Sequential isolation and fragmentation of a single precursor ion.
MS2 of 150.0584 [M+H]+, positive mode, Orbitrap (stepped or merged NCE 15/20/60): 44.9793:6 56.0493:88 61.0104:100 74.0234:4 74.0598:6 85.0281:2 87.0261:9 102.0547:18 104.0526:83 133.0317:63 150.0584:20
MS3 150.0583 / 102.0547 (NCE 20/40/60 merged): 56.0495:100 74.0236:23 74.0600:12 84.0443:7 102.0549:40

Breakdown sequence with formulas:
C5H12NO2S+, minus CH4S gives C4H8NO2+
Formula: C5H11NO2S
Class: Carboxylic acids and derivatives / Amino acids, peptides, and analogues
Smiles: CSCCC(N)C(=O)O
Name: L-methionine
Reported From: Caenorhabditis elegans, Homo sapiens, Escherichia coli, Saccharomyces cerevisiae and 18 more
